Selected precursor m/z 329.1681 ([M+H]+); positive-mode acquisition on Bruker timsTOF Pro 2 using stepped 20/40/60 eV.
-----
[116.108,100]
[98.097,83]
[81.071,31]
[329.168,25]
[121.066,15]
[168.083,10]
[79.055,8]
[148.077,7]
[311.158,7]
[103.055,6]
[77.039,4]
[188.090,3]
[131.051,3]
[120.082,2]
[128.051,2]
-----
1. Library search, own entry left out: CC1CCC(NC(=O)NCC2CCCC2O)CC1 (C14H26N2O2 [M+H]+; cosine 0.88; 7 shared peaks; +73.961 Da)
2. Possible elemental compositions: C16H22F2N2O3 (+3.0 ppm), C24H21F (-5.8 ppm), C14H30FO3PS (-8.9 ppm); 43 CHNOPSFCl formulas within 10 ppm
3. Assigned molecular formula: C16H22F2N2O3
4. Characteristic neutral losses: H2O (water) to 311.158
5. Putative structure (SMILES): O=C(NCCc1ccccc1OC(F)F)NC1CCCCC1O
